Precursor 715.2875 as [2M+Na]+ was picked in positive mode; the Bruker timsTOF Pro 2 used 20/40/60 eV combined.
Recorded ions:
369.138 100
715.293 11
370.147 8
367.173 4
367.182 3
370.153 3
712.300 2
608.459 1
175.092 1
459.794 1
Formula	C19H20F2N2O2
Rdbe	10
Groups	amide, alcohol, aniline nitrogen, benzene ring, piperidine, aryl fluoride
Smiles	O=C(c1ccc(NCc2cc(F)ccc2F)cc1)N1CCC(O)CC1
Name	1-(4-{[(2,5-difluorophenyl)methyl]amino}benzoyl)piperidin-4-ol
